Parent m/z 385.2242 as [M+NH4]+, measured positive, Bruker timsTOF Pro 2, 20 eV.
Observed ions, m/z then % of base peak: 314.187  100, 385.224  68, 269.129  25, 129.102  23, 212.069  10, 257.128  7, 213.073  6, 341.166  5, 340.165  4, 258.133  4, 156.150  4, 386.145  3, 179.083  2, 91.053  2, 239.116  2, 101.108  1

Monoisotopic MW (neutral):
367.1896
Which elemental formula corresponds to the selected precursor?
C21H29N4O3+
Which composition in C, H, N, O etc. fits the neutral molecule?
C21H25N3O3
Annotated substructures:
amide; benzene ring; pyridine; piperidine
Chemical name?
N-{1-[6-(benzyloxy)pyridine-3-carbonyl]piperidin-4-yl}-N-methylacetamide
Connectivity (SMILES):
CC(=O)N(C)C1CCN(C(=O)c2ccc(OCc3ccccc3)nc2)CC1
